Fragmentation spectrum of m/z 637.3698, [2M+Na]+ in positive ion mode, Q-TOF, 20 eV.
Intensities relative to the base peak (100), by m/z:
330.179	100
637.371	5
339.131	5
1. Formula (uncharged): C16H25N3O3
